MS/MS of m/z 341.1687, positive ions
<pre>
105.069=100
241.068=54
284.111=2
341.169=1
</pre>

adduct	[M+H]+
neutral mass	340.1609
formula	C20H24N2OS
smiles	Cc1cccc(COc2ccc(C(=S)N3CCN(C)CC3)cc2)c1
instrument	Orbitrap ID-X
collision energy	NCE 30%
